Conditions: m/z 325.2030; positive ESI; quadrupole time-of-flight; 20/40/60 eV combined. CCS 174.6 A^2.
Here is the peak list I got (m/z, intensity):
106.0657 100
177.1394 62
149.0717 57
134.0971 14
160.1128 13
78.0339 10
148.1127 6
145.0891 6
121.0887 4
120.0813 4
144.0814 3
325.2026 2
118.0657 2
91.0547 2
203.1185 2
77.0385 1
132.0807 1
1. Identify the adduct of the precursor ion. [M+H]+
2. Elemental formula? C19H24N4O
3. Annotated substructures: aniline nitrogen; urea; benzene ring; pyridine
4. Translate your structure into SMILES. CC(NC(=O)N1Cc2ccccc2N(C)CC1C)c1ccccn1
